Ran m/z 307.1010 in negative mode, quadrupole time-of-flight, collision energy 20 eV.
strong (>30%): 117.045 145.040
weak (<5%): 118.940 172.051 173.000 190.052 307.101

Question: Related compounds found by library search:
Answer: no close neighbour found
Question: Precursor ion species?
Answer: [M-H]-
Question: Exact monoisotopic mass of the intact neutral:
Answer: 308.1073
Question: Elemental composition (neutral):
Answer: C17H13FN4O
Question: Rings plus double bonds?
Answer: 13
Question: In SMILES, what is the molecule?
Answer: N(Cc1nc(-c2ccc(C)c(F)c2)no1)c1ccc(C#N)cc1
